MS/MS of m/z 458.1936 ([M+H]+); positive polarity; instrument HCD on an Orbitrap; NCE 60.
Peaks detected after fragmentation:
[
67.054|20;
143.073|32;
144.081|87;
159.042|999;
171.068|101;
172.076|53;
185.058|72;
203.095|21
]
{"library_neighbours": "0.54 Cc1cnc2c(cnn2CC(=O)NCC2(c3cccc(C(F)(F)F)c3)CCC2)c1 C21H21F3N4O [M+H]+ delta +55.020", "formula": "C26H26F3NO3", "precursor_ion": "C26H27F3NO3+", "smiles": "O=C(O)CC1CCc2c1[nH]c1ccc(OCc3ccc(C4CCCC4)c(C(F)(F)F)c3)cc21", "name": "Etrasimod"}
